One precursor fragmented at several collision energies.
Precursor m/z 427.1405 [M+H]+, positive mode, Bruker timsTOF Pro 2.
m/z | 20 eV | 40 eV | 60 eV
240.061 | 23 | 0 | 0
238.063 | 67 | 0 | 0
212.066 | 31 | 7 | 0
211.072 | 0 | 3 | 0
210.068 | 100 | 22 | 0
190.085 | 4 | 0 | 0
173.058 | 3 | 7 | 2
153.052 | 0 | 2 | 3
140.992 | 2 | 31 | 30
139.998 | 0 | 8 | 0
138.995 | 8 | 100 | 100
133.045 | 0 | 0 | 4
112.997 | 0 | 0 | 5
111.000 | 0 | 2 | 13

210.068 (C11H13ClNO+) dominates at low energy and 138.995 (C7H4ClO+) at high energy.
Main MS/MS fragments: 238.063 C12H13ClNO2+, 210.068 C11H13ClNO+, 138.995 C7H4ClO+. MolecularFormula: C21H22ClF3N2O2. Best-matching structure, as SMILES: c1cc(C(C)NC(=O)C(NC(=O)c2ccccc2Cl)C(C)C)cc(C(F)(F)F)c1.
